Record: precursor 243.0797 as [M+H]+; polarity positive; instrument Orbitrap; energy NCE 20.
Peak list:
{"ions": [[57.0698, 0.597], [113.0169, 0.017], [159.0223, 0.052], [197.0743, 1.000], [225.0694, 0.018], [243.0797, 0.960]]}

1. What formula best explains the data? C10H14N2O3S
2. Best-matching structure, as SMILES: CC(C)(C)C(=O)Nc1nc(CC(=O)O)cs1
